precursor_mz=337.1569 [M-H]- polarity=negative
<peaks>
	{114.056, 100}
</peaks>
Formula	C17H23FN2O4
Fragments	114.056 C5H8NO2-
Groups	carboxylic acid; urea; benzene ring; pyrrolidine; aryl fluoride
Smiles	CC(C)CCOc1ccc(NC(=O)N2CCC(C(=O)O)C2)cc1F
Instrument	Orbitrap ID-X
Collision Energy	stepped or merged NCE 15/20/60
